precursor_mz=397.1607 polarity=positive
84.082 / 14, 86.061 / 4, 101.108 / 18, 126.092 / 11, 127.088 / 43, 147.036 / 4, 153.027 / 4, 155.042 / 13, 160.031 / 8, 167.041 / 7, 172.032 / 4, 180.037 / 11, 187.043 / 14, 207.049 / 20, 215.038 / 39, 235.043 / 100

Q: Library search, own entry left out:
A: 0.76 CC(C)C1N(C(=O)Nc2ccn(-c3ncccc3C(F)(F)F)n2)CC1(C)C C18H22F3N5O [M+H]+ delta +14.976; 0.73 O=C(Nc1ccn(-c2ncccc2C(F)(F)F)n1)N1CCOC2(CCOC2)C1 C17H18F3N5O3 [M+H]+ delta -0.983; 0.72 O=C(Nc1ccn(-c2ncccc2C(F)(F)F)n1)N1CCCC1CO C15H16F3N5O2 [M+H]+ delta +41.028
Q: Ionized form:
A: [M+H]+
Q: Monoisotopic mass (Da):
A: 396.1522
Q: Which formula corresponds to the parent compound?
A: C17H19F3N6O2
Q: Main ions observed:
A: 127.088 C6H11N2O+; 126.092 C7H12NO+; 101.108 C5H13N2+; 86.061 C4H8NO+; 84.082 C5H10N+
Q: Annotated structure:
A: CC(=O)N1CCN(C(=O)Nc2ccn(-c3ncccc3C(F)(F)F)n2)C(C)C1
Q: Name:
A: 4-acetyl-2-methyl-N-{1-[3-(trifluoromethyl)pyridin-2-yl]-1H-pyrazol-3-yl}piperazine-1-carboxamide
Q: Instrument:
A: Bruker timsTOF Pro 2
Q: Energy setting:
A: 60 eV
Q: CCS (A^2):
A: 190.9
